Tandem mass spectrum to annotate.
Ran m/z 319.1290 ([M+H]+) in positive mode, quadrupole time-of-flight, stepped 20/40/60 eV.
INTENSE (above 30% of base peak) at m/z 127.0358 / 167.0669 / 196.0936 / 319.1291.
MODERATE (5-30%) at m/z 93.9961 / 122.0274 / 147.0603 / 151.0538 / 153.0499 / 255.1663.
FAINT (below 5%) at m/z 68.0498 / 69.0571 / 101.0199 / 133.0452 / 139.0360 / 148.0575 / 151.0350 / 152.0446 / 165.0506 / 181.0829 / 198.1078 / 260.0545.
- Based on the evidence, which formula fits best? C14H20F2N2O2S
- Can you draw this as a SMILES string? CCN(C)S(=O)(=O)N1CCCC(c2cc(F)ccc2F)C1
